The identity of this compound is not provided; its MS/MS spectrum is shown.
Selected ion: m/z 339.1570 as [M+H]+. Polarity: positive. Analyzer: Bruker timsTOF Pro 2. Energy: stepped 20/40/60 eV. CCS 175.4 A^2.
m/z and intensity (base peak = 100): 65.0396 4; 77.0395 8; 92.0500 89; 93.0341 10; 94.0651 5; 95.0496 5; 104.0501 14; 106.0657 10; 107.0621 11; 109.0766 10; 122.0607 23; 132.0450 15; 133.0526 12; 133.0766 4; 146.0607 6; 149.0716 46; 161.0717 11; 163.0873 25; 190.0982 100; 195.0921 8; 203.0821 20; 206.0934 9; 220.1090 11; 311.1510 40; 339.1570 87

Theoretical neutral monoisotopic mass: 338.1491. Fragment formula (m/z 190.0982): C10H12N3O+. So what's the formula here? C17H18N6O2. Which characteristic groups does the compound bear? amide, benzene ring, pyridine. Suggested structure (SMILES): O=C(CCNC(=O)Cn1nnc2ccccc21)NCc1cccnc1. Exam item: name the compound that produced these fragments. 3-[2-(1H-1,2,3-benzotriazol-1-yl)acetamido]-N-[(pyridin-3-yl)methyl]propanamide.
